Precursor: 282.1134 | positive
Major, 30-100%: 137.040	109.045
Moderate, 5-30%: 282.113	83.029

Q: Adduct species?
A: [M+H]+
Q: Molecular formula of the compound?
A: C14H16FNO4
Q: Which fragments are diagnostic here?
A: 109.045 = fluorobenzyl
Q: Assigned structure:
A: c1(F)cccc(C(=O)N2CCC(OC)(C(=O)O)C2)c1C
Q: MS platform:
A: Bruker timsTOF Pro 2
Q: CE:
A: 20/40/60 eV combined
Q: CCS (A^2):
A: 160.0
